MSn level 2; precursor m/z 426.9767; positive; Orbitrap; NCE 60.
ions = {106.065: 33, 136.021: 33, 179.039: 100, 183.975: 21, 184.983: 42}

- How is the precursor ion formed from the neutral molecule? [M+H]+
- If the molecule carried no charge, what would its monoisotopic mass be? 425.9707
- Assigned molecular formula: C16H15BrN2O3S2
- Can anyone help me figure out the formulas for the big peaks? 184.983 C6H5N2OS2+, 183.975 C7H7BrN+, 179.039 C9H9NOS+, 136.021 C7H6NS+, 106.065 C7H8N+
- Groups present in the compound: aniline nitrogen, sulfonamide, benzene ring, thiophene, aryl bromide
- Elucidated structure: CCc1cc(-c2csc(S(=O)(=O)Nc3ccc(C)cc3Br)c2)on1
